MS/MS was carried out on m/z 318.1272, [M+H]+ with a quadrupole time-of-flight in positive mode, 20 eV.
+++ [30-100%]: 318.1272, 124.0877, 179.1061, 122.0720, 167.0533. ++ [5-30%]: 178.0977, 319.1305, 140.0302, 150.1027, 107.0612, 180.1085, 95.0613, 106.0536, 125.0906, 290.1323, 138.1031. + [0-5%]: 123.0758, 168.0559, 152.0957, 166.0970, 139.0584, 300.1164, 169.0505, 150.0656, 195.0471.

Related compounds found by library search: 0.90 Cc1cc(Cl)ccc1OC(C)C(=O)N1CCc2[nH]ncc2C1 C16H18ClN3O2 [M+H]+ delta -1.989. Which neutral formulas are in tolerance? C16H19N3O2S (+0.4 ppm), C13H17F6NO (-4.8 ppm), C9H22ClFN5O2P (+4.9 ppm); 49 CHNOPSFCl formulas within 10 ppm. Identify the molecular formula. C16H19N3O2S. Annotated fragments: 178.0977 C9H12N3O+, 167.0533 C9H11OS+, 150.1027 C8H12N3+, 124.0877 C6H10N3+, 122.0720 C6H8N3+, 107.0612 C6H7N2+, 106.0536 C6H6N2+, 95.0613 C5H7N2+. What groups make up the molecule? amide, thioether, benzene ring, pyrazole. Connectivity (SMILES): CSc1ccc(OC(C)C(=O)N2CCc3[nH]ncc3C2)cc1. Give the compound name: 2-[4-(methylsulfanyl)phenoxy]-1-{1H,4H,5H,6H,7H-pyrazolo[4,3-c]pyridin-5-yl}propan-1-one.
